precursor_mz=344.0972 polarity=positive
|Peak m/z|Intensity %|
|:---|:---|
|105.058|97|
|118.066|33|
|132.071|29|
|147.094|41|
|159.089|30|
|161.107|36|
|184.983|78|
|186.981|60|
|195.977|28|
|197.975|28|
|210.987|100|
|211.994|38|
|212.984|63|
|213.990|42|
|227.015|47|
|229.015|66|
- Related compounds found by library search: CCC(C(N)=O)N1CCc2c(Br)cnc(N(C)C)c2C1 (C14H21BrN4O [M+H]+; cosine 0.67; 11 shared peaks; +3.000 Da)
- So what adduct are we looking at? [M+H]+
- Formula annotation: C14H22BrN3O2
- Best-matching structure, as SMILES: c12c(Br)cnc(N(C)C)c1CN(CC(O)COC)CC2
- Instrument: Bruker timsTOF Pro 2
- Energy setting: 60 eV
- CCS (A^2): 170.3
